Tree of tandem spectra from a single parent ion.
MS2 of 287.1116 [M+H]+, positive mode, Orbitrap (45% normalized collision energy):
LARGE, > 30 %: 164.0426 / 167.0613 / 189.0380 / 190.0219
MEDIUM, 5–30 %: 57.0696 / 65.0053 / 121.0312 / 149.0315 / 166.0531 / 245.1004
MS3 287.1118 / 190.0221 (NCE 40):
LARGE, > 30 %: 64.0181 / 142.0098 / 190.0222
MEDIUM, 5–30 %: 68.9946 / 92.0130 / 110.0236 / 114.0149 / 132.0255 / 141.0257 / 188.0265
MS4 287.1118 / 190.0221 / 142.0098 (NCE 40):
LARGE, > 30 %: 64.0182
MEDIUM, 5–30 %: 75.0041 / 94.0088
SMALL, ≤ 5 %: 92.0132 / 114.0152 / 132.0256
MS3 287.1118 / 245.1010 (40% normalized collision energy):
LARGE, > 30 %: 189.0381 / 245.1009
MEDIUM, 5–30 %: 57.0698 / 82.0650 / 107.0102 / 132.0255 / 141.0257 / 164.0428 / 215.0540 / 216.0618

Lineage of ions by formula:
C12H14F3N4O+, minus C6H11N gives C6H3F3N3O+, minus FHN2 gives C6H2F2NO+
C12H14F3N4O+, minus C2H2O gives C10H12F3N4+
Question: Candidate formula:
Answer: C12H13F3N4O
Question: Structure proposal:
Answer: C(F)(F)(F)c1ccc(N2N=C(C(C)CC)CC2=O)nn1
